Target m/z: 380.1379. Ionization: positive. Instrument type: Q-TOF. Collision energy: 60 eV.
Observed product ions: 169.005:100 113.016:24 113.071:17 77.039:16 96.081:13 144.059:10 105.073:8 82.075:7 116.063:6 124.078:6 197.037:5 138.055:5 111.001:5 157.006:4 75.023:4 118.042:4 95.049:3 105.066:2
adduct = [M+H]+
candidate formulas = C18H22ClN3O4 (+2.0 ppm), C15H29Cl2F2NOS (-2.3 ppm), C12H23ClN7O3P (+4.7 ppm), C11H27FN3O6PS (-9.5 ppm), C13H18N9O3P (+9.5 ppm); 114 CHNOPSFCl formulas within 10 ppm
formula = C18H22ClN3O4
smiles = O=C1CC2(CCN(C(=O)NCc3cc(Cl)c4c(c3)OCCCO4)C2)CN1
